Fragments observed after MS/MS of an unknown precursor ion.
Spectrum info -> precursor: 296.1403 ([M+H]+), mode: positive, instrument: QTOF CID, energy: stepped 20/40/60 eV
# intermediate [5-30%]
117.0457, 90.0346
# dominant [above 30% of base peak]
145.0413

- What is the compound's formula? C17H17N3O2
- SMILES: COCCc1ccccc1NC(=O)c1cnn2ccccc12
